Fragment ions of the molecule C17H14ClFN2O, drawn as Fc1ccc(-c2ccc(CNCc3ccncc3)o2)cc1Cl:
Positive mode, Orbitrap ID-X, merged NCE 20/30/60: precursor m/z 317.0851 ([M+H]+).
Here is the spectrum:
121.076 ... 5 "C7H9N2+"; 146.052 ... 43 "C10H7F+"; 156.985 ... 7; 173.051 ... 4; 181.022 ... 3 "C10H7ClF+"; 209.016 ... 100 "C11H7ClFO+"; 317.086 ... 7 "C17H15ClFN2O+"
